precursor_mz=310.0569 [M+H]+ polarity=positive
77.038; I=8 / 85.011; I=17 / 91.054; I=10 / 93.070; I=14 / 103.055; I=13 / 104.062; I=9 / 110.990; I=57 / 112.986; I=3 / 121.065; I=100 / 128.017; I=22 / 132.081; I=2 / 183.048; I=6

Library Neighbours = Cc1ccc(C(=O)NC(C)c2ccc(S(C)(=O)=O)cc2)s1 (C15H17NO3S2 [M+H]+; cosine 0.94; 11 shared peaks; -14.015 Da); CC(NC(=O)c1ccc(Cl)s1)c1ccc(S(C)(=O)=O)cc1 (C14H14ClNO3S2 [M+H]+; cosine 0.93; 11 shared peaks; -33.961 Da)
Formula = C14H15NO3S2
Precursor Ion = C14H16NO3S2+
Fragments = 128.017 C5H6NOS+; 110.990 C5H3OS+; 85.011 C4H5S+
Groups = amide; sulfone; benzene ring; thiophene
Smiles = CC(NC(=O)c1cccs1)c1ccc(S(C)(=O)=O)cc1
Name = N-[1-(4-methanesulfonylphenyl)ethyl]thiophene-2-carboxamide
Instrument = Bruker timsTOF Pro 2
Collision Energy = 40 eV
Ccs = 175.9
